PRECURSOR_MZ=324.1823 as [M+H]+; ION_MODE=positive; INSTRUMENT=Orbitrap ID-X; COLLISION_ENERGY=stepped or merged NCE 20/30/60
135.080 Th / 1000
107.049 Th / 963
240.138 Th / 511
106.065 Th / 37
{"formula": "C18H21N5O", "smiles": "CCOc1ccc(CNc2ccc(CNc3ncn[nH]3)cc2)cc1"}
